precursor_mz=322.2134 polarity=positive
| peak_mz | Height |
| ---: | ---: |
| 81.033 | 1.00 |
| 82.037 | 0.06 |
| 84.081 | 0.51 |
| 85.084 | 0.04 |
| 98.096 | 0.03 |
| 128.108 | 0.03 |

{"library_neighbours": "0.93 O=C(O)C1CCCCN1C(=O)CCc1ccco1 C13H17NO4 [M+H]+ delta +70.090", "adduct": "[M+H]+", "candidate_formulas": "C17H27N3O3 (+2.7 ppm), C17H30ClF2N (+8.2 ppm), C12H25F2N7O (-8.5 ppm); 15 CHNOPSFCl formulas within 10 ppm", "formula": "C17H27N3O3", "smiles": "CC1CN(CC2CCCN2C(=O)NCc2ccco2)CC(C)O1", "name": "2-[(2,6-dimethylmorpholin-4-yl)methyl]-N-[(furan-2-yl)methyl]pyrrolidine-1-carboxamide", "instrument": "Bruker timsTOF Pro 2", "collision_energy": "60 eV", "ccs": "178.2"}
